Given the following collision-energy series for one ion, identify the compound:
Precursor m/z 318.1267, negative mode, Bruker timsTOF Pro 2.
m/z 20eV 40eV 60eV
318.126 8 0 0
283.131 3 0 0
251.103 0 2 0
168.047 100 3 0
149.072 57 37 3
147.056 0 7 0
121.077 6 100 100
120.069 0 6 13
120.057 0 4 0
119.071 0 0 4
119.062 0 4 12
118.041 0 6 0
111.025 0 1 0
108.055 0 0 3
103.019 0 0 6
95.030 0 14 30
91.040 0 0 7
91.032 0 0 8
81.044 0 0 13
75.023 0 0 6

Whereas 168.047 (C8H7FNO2-) is the most intense fragment under gentle conditions, 121.077 (C7H9N2-) prevails under harsh ones.
ADDUCT	[M-H]-
FRAGMENTS	168.047 C8H7FNO2-, 149.072 C8H9N2O-, 121.077 C7H9N2-, 120.069 C7H8N2-, 119.062 C7H7N2-, 95.030 C6H4F-, 81.044 C4H5N2-
FORMULA	C16H18FN3O3
SMILES	COc1ccc(F)cc1C(=O)NC1(c2nc(C)c[nH]2)CCOC1
